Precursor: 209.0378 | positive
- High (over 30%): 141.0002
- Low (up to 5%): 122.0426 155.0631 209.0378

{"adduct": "[M+H]+", "formula": "C9H8N2O2S", "class": "Thiophene carboxylic acids and derivatives", "smiles": "n1cccn1Cc1csc(C(=O)O)c1", "instrument": "Orbitrap ID-X", "collision_energy": "NCE 20"}
